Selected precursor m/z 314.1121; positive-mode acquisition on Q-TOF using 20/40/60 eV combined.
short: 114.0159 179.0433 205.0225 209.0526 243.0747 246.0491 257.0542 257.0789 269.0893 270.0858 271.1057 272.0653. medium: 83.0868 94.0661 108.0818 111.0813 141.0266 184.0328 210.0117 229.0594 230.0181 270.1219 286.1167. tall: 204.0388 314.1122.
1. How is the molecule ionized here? [M+H]+
2. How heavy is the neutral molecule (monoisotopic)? 313.1038
3. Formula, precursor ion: C14H15F3N3O2+
4. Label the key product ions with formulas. 286.1167 C13H15F3N3O+; 270.1219 C13H15F3N3+; 210.0117 C8H2F2N3O2+; 204.0388 C7H5F3N3O+; 83.0868 C6H11+
5. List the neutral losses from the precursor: CO (carbon monoxide) to 286.1167
6. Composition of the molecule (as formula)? C14H14F3N3O2
7. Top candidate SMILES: CC(Cc1nc(-c2ccc(C(F)(F)F)[nH]c2=O)no1)C1CC1
